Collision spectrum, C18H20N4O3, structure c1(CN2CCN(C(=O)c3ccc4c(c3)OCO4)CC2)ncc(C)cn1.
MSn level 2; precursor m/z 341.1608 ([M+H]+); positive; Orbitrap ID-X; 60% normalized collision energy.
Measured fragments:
65.038 (9)
84.068 (2)
109.028 (3)
121.028 (19)
139.039 (5)
149.023 (100)
